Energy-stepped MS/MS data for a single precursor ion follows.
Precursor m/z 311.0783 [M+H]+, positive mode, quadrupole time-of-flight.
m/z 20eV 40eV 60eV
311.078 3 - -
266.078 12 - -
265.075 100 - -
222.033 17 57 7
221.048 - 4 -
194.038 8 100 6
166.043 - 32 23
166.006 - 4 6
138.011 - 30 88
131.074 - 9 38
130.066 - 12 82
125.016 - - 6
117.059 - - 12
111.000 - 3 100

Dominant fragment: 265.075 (C13H14ClN2O2+) at low energy, 111.000 (C6H4Cl+) at high energy.
What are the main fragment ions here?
265.075 C13H14ClN2O2+; 222.033 C11H9ClNO2+; 194.038 C10H9ClNO+; 166.043 C9H9ClN+; 138.011 C7H5ClN+; 131.074 C9H9N+; 130.066 C9H8N+; 117.059 C8H7N+
What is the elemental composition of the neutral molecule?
C14H15ClN2O4
Structure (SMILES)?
CC(NC(=O)C1CCN(c2cccc(Cl)c2)C1=O)C(=O)O
